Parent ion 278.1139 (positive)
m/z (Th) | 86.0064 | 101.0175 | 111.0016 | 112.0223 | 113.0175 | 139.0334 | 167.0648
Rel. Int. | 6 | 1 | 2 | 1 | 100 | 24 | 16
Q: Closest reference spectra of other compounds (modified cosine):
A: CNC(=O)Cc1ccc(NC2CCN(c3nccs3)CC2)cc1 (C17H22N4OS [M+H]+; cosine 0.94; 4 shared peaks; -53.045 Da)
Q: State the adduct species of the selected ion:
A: [M+H]+
Q: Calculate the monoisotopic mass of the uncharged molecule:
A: 277.1060
Q: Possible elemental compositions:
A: C8H18F3N3O2S (-2.0 ppm), C11H17F2N3OS (+2.1 ppm), C12H20ClNO4 (-5.3 ppm), C12H18F2NO2P (+8.3 ppm); 20 CHNOPSFCl formulas within 10 ppm
Q: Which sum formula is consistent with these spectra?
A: C11H17F2N3OS
Q: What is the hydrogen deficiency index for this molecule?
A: 4
Q: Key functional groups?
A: alcohol; secondary amine; piperidine; thiazole
Q: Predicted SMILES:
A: n1ccsc1N1CCC(NCC(F)(F)CO)CC1
Q: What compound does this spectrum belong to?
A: 2,2-difluoro-3-{[1-(1,3-thiazol-2-yl)piperidin-4-yl]amino}propan-1-ol
Q: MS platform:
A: Bruker timsTOF Pro 2
Q: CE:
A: 40 eV
Q: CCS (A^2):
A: 158.1
